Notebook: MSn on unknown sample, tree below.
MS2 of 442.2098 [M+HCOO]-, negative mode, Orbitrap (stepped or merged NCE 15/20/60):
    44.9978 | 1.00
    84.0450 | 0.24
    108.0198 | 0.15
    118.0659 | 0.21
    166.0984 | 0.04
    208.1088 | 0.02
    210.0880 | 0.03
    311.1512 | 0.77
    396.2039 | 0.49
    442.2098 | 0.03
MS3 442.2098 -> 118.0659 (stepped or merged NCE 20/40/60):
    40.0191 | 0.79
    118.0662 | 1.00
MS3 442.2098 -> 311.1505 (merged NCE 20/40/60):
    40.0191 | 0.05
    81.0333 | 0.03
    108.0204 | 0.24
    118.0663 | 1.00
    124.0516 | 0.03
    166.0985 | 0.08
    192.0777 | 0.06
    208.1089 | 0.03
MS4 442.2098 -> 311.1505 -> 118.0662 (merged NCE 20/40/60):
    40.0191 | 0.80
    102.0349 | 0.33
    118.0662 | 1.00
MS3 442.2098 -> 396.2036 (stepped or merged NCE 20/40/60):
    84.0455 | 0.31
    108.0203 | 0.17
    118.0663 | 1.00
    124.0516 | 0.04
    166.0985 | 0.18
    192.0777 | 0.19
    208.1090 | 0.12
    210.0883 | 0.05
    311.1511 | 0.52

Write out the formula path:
C22H28N5O5- -(C14H20N4O5)-> C8H8N-
C22H28N5O5- -(C5H9NO3)-> C17H19N4O2- -(C9H11N3O2)-> C8H8N-
C22H28N5O5- -(CH2O2)-> C21H26N5O3-
Give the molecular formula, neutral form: C21H27N5O3
Identify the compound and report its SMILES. O=C(Nc1cnn(CC2CCCO2)c1)NC(CN1CCCC1=O)c1ccccc1
